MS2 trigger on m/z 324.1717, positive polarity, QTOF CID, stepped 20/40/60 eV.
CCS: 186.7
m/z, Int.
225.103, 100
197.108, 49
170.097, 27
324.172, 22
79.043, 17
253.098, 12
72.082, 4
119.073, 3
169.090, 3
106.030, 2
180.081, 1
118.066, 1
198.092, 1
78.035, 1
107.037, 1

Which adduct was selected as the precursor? [M+H]+
Determine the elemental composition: C19H21N3O2
Output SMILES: O=C(NC(Cc1ccccc1)C(=O)N1CCCC1)c1ccncc1
Compound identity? N-[1-oxo-3-phenyl-1-(pyrrolidin-1-yl)propan-2-yl]pyridine-4-carboxamide
